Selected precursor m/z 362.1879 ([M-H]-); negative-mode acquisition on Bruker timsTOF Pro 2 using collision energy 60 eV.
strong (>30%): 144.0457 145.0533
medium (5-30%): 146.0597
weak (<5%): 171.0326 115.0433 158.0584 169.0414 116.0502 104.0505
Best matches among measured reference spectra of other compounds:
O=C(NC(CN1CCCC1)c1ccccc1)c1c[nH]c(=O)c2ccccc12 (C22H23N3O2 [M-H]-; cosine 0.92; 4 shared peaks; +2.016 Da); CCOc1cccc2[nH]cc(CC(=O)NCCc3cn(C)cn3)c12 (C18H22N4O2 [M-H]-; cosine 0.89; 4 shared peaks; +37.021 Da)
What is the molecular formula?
C22H25N3O2
Translate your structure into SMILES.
c12cccc(OCC)c1c(CC(=O)NCC1(c3ccccn3)CCC1)c[nH]2
What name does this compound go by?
2-(4-ethoxy-1H-indol-3-yl)-N-{[1-(pyridin-2-yl)cyclobutyl]methyl}acetamide
